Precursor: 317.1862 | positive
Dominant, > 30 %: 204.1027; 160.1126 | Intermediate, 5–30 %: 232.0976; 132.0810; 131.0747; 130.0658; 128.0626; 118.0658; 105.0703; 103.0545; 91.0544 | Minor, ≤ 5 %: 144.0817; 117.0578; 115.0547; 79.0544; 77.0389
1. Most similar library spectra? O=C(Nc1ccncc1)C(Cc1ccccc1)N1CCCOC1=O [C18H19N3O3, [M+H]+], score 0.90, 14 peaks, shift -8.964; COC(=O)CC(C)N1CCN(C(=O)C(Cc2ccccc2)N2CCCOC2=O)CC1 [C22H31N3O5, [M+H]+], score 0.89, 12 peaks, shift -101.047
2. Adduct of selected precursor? [M+H]+
3. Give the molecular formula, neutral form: C18H24N2O3
4. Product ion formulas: 232.0976 C13H14NO3+, 204.1027 C12H14NO2+, 160.1126 C11H14N+, 130.0658 C9H8N+, 128.0626 C10H8+, 118.0658 C8H8N+, 105.0703 C8H9+, 91.0544 C7H7+
5. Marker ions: 91.0544 = benzyl/tropylium, 77.0389 = phenyl
6. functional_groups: amide; carbamate; benzene ring
7. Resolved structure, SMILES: O=C(NCC1CCC1)C(Cc1ccccc1)N1CCCOC1=O
8. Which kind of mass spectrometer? Bruker timsTOF Pro 2
9. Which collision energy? stepped 20/40/60 eV
10. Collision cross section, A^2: 174.7
